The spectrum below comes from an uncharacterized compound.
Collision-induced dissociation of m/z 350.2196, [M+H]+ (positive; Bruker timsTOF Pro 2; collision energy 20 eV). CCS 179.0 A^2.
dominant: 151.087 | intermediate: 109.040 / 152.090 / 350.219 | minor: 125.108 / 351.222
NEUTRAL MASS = 349.2114
FORMULA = C17H27N5O3
GROUPS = amide, methoxy, urea, piperidine, pyrazole
SMILES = COCCN1C(=O)NC2CN(C(=O)c3cnn(C(C)C)c3C)CCC21
